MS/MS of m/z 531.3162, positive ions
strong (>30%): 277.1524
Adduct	[2M+Na]+
Neutral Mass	254.1630
Formula	C13H22N2O3
Instrument	Bruker timsTOF Pro 2
Collision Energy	40 eV
Ccs	239.4
